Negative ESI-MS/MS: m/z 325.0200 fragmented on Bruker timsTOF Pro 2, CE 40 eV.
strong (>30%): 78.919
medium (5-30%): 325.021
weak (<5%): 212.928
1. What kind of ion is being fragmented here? [M-H]-
2. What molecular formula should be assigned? C13H15BrN2O3
3. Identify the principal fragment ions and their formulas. 78.919 Br-
4. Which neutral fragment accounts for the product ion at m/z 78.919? C13H14N2O3
5. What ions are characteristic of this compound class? 78.919 = bromide
6. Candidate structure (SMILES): Cn1cc(NC(=O)C2CC3CCC2O3)cc(Br)c1=O
7. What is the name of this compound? N-(5-bromo-1-methyl-6-oxo-1,6-dihydropyridin-3-yl)-7-oxabicyclo[2.2.1]heptane-2-carboxamide
